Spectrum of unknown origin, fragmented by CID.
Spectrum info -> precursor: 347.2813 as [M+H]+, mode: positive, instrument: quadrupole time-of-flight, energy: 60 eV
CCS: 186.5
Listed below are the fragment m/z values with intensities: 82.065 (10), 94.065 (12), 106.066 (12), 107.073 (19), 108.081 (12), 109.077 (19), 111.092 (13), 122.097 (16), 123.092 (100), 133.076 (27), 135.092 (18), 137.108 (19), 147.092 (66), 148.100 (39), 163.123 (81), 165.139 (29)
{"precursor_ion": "C20H35N4O+", "formula": "C20H34N4O", "groups": "amide, tertiary amine, piperidine, pyrrolidine, pyrazole", "smiles": "Cc1nn(C)c(C)c1C1CCCN1C1CCN(C(=O)C(C)(C)C)CC1"}
